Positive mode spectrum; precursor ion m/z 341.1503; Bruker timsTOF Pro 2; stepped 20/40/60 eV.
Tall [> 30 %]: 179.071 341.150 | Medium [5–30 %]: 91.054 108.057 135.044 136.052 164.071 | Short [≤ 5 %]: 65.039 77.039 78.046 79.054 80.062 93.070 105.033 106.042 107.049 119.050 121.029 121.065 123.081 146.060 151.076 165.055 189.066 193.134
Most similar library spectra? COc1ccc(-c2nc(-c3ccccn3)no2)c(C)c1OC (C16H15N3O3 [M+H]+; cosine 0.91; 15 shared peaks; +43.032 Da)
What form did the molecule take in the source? [M+H]+
Candidate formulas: C19H20N2O4 (+2.1 ppm), C16H24N2O4S (-7.8 ppm), C16H21F5O2 (-9.3 ppm); 61 CHNOPSFCl formulas within 10 ppm
Chemical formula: C19H20N2O4
Molecular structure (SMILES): COc1ccc(C(=O)Nc2ccc3c(c2)CCNC3=O)c(C)c1OC
